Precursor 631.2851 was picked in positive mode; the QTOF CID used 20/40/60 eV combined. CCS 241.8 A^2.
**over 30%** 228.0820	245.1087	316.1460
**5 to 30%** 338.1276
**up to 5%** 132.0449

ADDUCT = [2M+H]+
NEUTRAL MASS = 315.1383
FORMULA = C17H18FN3O2
SMILES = CCNC(=O)NCc1cccc(NC(=O)c2cccc(F)c2)c1
